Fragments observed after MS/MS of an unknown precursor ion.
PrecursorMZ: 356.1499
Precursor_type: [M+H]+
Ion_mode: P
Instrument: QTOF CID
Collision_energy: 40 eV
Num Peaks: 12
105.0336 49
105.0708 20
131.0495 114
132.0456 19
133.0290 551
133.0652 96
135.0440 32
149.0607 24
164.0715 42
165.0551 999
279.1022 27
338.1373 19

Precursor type [M+H]+; M(neutral) = 356.1499 - 1.0073 = 355.1426 Da.
64 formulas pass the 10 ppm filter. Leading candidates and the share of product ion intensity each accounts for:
C20H21NO5 +1.8 ppm, 100%
C15H22ClN5O3 +4.2 ppm, 100%
C14H22N5O4P +4.7 ppm, 100%
Tie-break: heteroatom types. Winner C20H21NO5 (+1.8 ppm, RDBE 11); runner-up C15H22ClN5O3 needs more element kinds.
Peak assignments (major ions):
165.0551 C9H9O3+, loss of C11H13NO2
133.0652 C9H9O+, loss of C11H13NO4
133.0290 C8H5O2+, loss of C12H17NO3
131.0495 C9H7O+, loss of C11H15NO4
105.0336 C7H5O+, loss of C13H17NO4; benzoyl
Final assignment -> 5-{[2-(3,4-dihydro-2H-1-benzopyran-4-yl)acetamido]methyl}-2-methoxybenzoic acid, C20H21NO5, COc1ccc(CNC(=O)CC2CCOc3ccccc32)cc1C(=O)O
